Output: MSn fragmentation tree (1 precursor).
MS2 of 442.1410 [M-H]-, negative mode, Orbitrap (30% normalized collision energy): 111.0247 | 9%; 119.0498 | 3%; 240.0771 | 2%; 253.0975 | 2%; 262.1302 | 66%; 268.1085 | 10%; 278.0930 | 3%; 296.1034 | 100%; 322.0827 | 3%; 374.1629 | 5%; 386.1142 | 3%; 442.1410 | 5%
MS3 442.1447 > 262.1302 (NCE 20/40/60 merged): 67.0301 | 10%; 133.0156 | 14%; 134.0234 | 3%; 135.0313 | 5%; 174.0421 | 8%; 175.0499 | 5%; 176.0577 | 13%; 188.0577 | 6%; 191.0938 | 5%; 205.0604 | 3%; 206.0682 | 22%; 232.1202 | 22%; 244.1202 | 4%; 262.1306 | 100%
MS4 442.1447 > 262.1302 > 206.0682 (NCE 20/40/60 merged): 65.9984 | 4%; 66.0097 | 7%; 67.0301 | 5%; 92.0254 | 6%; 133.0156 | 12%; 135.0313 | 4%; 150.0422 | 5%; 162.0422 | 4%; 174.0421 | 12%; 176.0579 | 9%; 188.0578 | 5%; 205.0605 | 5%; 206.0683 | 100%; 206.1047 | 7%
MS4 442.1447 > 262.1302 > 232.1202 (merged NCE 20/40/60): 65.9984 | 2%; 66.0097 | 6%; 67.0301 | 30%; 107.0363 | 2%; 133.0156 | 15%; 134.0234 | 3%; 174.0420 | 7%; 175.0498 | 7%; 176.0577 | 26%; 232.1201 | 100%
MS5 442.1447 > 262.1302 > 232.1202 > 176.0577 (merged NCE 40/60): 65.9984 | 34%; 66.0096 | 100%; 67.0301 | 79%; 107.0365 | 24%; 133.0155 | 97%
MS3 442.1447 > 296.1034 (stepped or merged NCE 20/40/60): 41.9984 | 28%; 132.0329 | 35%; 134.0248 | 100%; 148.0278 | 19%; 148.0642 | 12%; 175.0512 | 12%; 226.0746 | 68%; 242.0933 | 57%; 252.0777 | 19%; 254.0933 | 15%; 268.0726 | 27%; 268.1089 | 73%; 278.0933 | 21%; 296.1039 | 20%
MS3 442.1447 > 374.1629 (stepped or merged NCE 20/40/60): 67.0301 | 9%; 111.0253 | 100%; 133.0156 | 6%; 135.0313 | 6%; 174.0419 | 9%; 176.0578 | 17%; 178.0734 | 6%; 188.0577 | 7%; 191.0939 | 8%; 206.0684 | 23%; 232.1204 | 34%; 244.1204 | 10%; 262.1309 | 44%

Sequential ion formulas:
C25H20N3O5- -(C9H6O2)-> C16H14N3O3-
Identify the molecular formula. C25H21N3O5
Putative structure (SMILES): O=C(Nc1cccc(C(=O)Nc2ccc3c(c2)NC(=O)C(C)O3)c1)C1Cc2ccccc2O1
